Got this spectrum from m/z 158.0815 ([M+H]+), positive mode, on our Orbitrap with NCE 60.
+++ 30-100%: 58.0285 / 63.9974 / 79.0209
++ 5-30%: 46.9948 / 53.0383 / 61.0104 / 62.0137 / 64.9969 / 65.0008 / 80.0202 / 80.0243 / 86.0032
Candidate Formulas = C7H11NO3 (+2.1 ppm)
Formula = C7H11NO3
